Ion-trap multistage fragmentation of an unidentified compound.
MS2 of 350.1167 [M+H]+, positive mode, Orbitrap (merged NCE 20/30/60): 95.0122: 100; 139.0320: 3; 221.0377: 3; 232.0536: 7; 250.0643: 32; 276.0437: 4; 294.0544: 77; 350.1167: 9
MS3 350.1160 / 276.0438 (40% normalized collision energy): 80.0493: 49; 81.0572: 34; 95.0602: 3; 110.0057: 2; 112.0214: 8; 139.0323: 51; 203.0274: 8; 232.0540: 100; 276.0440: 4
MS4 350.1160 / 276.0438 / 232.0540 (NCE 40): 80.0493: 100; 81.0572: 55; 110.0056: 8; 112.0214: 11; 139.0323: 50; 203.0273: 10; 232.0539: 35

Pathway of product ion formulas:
C16H20N3O4S+, minus C4H10O gives C12H10N3O3S+, minus CO2 gives C11H10N3OS+
Question: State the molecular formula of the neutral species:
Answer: C16H19N3O4S
Question: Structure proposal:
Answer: CC(C)(C)OC(=O)N1CCc2nc(NC(=O)c3ccoc3)sc2C1
